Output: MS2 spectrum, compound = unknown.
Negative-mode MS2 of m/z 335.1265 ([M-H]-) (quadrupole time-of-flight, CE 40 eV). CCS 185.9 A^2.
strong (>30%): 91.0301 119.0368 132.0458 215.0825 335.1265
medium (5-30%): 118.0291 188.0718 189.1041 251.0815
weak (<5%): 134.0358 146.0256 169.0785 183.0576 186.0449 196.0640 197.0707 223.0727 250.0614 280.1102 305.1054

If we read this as [M-H]-, the neutral should be 335.1265 + 1.0073 = 336.1338 Da.
Even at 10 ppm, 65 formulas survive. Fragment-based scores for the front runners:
C17H16N6O2 +0.9 ppm, 100%
C12H19F3N6S -1.9 ppm, 96%
C17H24N2OS2 +2.3 ppm, 96%
The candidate C17H16N6O2 wins on explained fragment intensity; error +0.9 ppm, RDBE 13.
Consistent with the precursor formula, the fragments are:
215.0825 C12H11N2O2-, loss of C5H4N4
189.1041 C11H13N2O-, loss of C6H2N4O
188.0718 C11H10NO2-, loss of C6H5N5
132.0458 C8H6NO-, loss of C9H9N5O
119.0368 C5H3N4-, loss of C12H12N2O2
Parts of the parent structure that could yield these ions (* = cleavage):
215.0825 *C(=O)Nc1cc(C(=O)NC2CC2)ccc1C
189.1041 *Nc1cc(C(=O)NC2CC2)ccc1C
119.0368 *c1cnc2[nH]nnc2c1
Taken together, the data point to Cc1ccc(C(=O)NC2CC2)cc1NC(=O)c1cnc2[nH]nnc2c1 (C17H16N6O2).
